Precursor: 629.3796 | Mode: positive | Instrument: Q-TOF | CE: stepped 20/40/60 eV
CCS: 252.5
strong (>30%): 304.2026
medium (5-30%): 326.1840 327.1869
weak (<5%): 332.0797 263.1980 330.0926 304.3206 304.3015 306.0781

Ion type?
[2M+Na]+
Which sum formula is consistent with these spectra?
C17H25N3O2
Major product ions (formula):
326.1840 C17H25N3NaO2+
